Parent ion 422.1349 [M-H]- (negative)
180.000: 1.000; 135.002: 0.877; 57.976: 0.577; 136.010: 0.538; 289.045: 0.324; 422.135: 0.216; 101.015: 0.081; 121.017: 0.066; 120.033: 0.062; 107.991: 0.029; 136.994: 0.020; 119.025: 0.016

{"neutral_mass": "423.1417", "formula": "C23H22FN3O2S", "groups": "amide, thioether, benzene ring, pyrimidine, aryl fluoride", "smiles": "Cc1[nH]c(SCc2ccccc2F)nc(=O)c1CC(=O)N1CCc2ccccc2C1", "instrument": "Orbitrap ID-X, MSn scans merged into one pseudo-MS2", "collision_energy": "merged NCE 20/30/40/60"}
